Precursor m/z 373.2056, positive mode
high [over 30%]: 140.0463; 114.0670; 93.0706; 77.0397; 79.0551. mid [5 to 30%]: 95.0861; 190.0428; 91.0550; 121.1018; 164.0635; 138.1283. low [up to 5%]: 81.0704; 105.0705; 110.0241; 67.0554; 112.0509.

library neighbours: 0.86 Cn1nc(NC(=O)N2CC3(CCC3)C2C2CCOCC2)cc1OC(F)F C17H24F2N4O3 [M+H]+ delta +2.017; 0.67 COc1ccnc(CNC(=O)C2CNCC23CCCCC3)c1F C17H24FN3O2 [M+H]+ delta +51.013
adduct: [M+H]+
formula: C17H26F2N4O3
fragments: 190.0428 C6H6F2N3O2+, 164.0635 C5H8F2N3O+, 138.1283 C9H16N+, 114.0670 C4H8N3O+, 95.0861 C7H11+
smiles: CCOC1CC(NC(=O)Nc2cc(OC(F)F)n(C)n2)C12CCCCC2
instrument: Bruker timsTOF Pro 2
collision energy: 60 eV
ccs: 187.4
